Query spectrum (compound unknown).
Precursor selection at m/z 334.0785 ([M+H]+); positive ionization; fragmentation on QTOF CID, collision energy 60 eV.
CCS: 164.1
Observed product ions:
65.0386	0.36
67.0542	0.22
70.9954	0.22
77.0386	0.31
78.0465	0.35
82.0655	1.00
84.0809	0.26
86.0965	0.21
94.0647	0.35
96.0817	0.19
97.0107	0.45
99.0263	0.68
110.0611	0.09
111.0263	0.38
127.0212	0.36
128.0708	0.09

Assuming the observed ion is [M+H]+, M is 334.0785 - 1.0073 = 333.0712 Da.
Accurate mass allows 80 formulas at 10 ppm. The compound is C13H19NO5S2 (+2.3 ppm, 5 rings plus double bonds).
Top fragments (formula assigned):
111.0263 C6H7S+, loss of C7H13NO5S
99.0263 C5H7S+, loss of C8H13NO5S
97.0107 C5H5S+, loss of C8H15NO5S
82.0655 C5H8N+, loss of C8H12O5S2
65.0386 C5H5+, loss of C8H15NO5S2
Explained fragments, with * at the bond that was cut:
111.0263 *c1sc(C)cc1C
The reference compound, Cc1cc(C)c(S(=O)(=O)N2CC(C)(C)OCC2C(=O)O)s1, has the formula C13H19NO5S2.
